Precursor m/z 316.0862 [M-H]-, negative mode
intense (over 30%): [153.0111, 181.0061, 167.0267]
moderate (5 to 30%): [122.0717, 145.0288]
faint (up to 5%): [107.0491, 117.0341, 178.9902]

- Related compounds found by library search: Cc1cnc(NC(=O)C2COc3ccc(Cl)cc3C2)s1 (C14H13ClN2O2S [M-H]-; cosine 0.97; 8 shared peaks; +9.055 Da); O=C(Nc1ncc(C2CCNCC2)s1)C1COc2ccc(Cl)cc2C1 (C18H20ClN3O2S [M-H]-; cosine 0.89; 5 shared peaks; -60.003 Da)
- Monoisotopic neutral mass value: 317.0931
- Neutral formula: C16H16ClN3O2
- Structure, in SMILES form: CCc1ncc(NC(=O)C2COc3ccc(Cl)cc3C2)cn1
- Instrument: Bruker timsTOF Pro 2
- Collision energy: 40 eV
- CCS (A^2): 178.7
